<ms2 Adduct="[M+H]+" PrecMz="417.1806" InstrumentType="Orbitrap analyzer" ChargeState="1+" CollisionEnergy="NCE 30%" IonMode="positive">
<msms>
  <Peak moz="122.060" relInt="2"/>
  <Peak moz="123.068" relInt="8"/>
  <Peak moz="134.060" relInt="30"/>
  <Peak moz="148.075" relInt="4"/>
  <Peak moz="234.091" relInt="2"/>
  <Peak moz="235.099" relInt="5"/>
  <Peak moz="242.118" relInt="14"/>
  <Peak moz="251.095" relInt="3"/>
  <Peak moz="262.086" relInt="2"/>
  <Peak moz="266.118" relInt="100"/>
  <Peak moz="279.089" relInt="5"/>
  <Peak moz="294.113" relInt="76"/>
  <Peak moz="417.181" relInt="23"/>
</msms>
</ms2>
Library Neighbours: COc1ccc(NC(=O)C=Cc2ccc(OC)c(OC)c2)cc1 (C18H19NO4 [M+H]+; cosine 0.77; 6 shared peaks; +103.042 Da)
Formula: C25H24N2O4
Smiles: COc1ccc(NC2=CC(c3cccc(OC)c3)N(c3ccc(OC)cc3)C2=O)cc1
